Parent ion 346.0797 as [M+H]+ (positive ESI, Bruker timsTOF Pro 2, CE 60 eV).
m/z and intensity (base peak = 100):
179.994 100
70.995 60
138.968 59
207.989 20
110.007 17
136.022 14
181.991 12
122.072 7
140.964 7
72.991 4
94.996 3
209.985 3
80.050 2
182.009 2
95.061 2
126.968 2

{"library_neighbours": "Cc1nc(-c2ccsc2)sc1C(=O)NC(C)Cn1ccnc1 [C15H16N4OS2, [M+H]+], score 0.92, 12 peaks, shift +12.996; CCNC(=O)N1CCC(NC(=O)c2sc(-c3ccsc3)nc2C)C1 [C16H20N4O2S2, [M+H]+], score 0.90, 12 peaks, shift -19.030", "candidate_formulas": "C15H21ClNO2PS (+1.5 ppm), C15H15N5OS2 (+1.8 ppm), C16H16N3O2PS (+6.8 ppm); 92 CHNOPSFCl formulas within 10 ppm", "formula": "C15H15N5OS2", "precursor_ion": "C15H16N5OS2+", "fragments": "207.989 C9H6NOS2+, 179.994 C8H6NS2+, 122.072 C6H8N3+, 110.007 C5H4NS+", "rdbe": "11", "groups": "amide; thiophene; thiazole; pyrimidine", "smiles": "Cc1nc(-c2ccsc2)sc1C(=O)NCCNc1ncccn1"}
